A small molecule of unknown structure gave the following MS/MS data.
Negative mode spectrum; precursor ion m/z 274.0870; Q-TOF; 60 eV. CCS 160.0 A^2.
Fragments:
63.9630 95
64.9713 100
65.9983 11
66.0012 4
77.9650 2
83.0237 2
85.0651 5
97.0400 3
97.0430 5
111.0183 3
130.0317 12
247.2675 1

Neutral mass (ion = [M-H]-): 274.0870 + 1.0073 = 275.0943 Da.
35 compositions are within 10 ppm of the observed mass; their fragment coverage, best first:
C10H17N3O4S +1.1 ppm, 100%
C8H16F3N3O2S +10.0 ppm, 95%
C9H20F2NO2PS +8.1 ppm, 93%
C7H18FN3O5S -3.1 ppm, 87%
C8H11F2N7O2 +0.2 ppm, 18%
Fragment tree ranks C10H17N3O4S first (+1.1 ppm, RDBE 4).
MS2 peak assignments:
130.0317 C5H8NOS-, loss of C5H8N2O3
85.0651 C5H9O-, loss of C5H7N3O3S
65.9983 C3NO-, loss of C7H16N2O3S
64.9713 HO2S-, loss of C10H15N3O2
63.9630 O2S-, loss of C10H16N3O2
Rough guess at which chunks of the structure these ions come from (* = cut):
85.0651 *C1(CC)COC1
Identified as 3-amino-N-[(3-ethyloxetan-3-yl)methyl]-5-methyl-1,2-oxazole-4-sulfonamide (C10H17N3O4S); SMILES: c1(N)noc(C)c1S(=O)(=O)NCC1(CC)COC1
